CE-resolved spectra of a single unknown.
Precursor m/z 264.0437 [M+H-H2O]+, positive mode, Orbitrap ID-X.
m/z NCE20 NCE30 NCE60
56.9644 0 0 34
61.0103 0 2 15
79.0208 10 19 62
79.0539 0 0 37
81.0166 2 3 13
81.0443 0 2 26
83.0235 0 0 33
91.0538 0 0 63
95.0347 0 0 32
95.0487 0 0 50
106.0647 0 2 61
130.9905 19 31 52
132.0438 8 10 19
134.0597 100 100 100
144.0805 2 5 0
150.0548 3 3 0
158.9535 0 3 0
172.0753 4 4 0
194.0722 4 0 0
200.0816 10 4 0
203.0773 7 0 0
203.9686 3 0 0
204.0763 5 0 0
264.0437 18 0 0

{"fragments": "134.0597 C8H8NO+; 132.0438 C8H6NO+; 130.9905 C3H3N2O2S+; 106.0647 C7H8N+; 95.0487 C6H7O+; 91.0538 C7H7+; 79.0539 C6H7+", "formula": "C11H11N3O4S", "smiles": "CN(c1ccccc1C(=O)O)S(=O)(=O)c1cn[nH]c1", "name": "2-(N-methyl-1H-pyrazole-4-sulfonamido)benzoic acid"}
